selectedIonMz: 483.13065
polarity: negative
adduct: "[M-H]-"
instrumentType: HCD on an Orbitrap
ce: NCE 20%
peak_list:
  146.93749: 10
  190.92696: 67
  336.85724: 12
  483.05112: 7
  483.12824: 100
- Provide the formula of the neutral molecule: C24H22F2N4O3S
